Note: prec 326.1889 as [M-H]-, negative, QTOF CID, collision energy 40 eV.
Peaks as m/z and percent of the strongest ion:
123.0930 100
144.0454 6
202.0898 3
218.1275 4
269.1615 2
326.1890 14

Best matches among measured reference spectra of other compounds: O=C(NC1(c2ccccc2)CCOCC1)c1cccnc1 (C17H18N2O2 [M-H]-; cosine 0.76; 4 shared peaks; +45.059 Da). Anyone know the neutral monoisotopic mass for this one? 327.1947. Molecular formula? C19H25N3O2. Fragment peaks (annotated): 144.0454 C9H6NO-; 123.0930 C7H11N2-. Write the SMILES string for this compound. CC(C)c1cc(C(=O)NC2(c3ccccc3)CCOCC2)n(C)n1.
